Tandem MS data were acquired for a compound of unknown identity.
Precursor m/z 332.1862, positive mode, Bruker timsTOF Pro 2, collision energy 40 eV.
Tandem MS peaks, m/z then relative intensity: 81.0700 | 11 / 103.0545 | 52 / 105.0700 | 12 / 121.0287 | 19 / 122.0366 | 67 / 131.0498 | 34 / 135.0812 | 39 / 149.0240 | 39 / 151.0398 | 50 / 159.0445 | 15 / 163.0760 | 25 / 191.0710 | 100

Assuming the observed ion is [M+H]+, M is 332.1862 - 1.0073 = 331.1789 Da.
Mass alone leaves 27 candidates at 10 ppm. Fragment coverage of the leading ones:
C12H25N7O2S -0.4 ppm, 90%
C19H25NO4 +1.7 ppm, 100%
C17H27F2NOS +2.4 ppm, 65%
C14H26ClN5O2 +4.3 ppm, 69%
C10H24F3N7S +7.0 ppm, 67%
The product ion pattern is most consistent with C19H25NO4 (mass error +1.7 ppm, RDBE 8).
Consistent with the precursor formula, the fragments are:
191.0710 C11H11O3+, loss of C8H15NO
163.0760 C10H11O2+, loss of C9H15NO2
151.0398 C8H7O3+, loss of C11H19NO
149.0240 C8H5O3+, loss of C11H21NO
135.0812 C9H11O+, loss of C10H15NO3
131.0498 C9H7O+, loss of C10H19NO3
122.0366 C7H6O2+, loss of C12H20NO2
121.0287 C7H5O2+, loss of C12H21NO2
103.0545 C8H7+, loss of C11H19NO4
Substructure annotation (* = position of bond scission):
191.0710 *C(=O)c1ccc(OCC=C)c(OC)c1
163.0760 *c1ccc(OCC=C)c(OC)c1
151.0398 *Oc1ccc(C(*)=O)cc1OC
149.0240 *Oc1ccc(C(*)=O)cc1OC
Correct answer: C=CCOc1ccc(C(=O)N2CCOC(C3CCC3)C2)cc1OC with formula C19H25NO4
